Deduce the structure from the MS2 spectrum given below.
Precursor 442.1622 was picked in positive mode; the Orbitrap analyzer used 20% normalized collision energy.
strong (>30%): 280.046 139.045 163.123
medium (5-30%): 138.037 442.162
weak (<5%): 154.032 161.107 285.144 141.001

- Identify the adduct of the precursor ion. [M+H]+
- Exact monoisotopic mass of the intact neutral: 441.1545
- Ion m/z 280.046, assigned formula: C13H14NO2S2+
- Write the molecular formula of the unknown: C23H27N3O2S2
- RDBE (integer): 12
- Report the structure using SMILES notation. CC(NS(=O)(=O)c1ccccc1)C(c1cccs1)N1CCN(c2ccccc2)CC1
